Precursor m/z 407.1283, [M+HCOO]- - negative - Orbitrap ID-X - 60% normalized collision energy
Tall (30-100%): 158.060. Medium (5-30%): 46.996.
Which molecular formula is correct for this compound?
C18H22N2O4S
Assign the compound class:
Amino acids, peptides, and analogues
Q: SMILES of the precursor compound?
COC(=O)C(CCSC)NC(=O)Cn1cc(C(C)=O)c2ccccc21
